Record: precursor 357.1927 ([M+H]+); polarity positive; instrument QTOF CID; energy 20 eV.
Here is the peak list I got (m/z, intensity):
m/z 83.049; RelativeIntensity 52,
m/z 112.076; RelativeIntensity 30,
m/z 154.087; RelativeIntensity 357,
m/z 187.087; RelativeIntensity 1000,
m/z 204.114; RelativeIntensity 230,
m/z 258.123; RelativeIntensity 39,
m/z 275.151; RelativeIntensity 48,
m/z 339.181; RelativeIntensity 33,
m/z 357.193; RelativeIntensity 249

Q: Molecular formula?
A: C19H24N4O3
Q: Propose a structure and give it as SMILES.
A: COc1ccc(-n2ccc(CNC(=O)CCNC(=O)C3CC3C)n2)cc1
Q: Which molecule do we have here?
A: N-{[1-(4-methoxyphenyl)-1H-pyrazol-3-yl]methyl}-3-[(2-methylcyclopropyl)formamido]propanamide
